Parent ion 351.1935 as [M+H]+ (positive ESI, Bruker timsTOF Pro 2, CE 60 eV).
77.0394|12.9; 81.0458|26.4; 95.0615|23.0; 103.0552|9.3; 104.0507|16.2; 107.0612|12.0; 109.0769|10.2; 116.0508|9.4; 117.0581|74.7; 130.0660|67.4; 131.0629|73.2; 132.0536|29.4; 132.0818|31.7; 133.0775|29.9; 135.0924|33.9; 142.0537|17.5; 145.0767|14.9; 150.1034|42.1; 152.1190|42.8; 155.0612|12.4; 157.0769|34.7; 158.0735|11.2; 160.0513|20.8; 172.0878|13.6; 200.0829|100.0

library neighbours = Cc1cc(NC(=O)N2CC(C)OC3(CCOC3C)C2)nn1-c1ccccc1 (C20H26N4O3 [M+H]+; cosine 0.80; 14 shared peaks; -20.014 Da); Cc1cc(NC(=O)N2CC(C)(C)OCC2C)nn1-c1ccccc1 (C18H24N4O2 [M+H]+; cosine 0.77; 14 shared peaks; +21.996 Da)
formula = C19H22N6O
smiles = Cc1cc(NC(=O)N2CCC(c3ccn[nH]3)CC2)nn1-c1ccccc1
name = N-(5-methyl-1-phenyl-1H-pyrazol-3-yl)-4-(1H-pyrazol-5-yl)piperidine-1-carboxamide
